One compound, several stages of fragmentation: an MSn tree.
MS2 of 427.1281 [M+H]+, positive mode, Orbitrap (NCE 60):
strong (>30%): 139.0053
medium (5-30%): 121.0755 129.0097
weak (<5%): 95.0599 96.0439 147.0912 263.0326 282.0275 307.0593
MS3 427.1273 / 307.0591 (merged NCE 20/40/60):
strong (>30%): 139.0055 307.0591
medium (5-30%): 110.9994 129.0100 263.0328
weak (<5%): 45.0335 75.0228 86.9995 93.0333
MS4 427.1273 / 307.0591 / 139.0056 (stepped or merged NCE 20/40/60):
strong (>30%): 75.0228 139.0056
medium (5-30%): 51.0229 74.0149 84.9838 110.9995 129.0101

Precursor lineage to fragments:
C20H20ClN6O3+, minus C7H8N2 gives C13H12ClN4O3+
{"formula": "C20H19ClN6O3", "smiles": "c1ccc(N2CCN(C(=O)c3nn(-c4ccc(Cl)cc4)c(=O)n(C)c3=O)CC2)nc1"}
